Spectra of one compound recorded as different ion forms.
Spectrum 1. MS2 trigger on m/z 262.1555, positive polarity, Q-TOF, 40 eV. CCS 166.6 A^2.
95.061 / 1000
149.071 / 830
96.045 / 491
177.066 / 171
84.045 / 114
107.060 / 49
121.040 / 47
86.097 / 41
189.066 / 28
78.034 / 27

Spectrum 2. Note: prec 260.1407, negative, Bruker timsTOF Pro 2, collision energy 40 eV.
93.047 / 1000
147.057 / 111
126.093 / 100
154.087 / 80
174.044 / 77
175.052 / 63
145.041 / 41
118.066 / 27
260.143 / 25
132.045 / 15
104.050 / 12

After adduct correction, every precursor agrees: 261.1482 from 262.1555 as [M+H]+; 261.1480 from 260.1407 as [M-H]-.
Composition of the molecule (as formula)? C14H19N3O2. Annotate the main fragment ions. from the [M+H]+ precursor, 177.066 C9H9N2O2+; 149.071 C8H9N2O+; 96.045 C5H6NO+; 95.061 C5H7N2+; 84.045 C4H6NO+. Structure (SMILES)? CC(C)CN1CC(C(=O)Nc2ccncc2)CC1=O. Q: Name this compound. 1-(2-methylpropyl)-5-oxo-N-(pyridin-4-yl)pyrrolidine-3-carboxamide.
